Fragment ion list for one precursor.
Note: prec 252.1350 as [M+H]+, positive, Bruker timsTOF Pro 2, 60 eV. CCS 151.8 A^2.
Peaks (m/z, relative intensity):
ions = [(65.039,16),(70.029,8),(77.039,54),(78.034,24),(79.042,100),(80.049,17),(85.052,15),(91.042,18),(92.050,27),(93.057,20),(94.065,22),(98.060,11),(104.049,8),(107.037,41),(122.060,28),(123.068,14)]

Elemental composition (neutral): C12H17N3O3
What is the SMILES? COc1cccc(CN2CCOC(C(N)=O)C2)n1
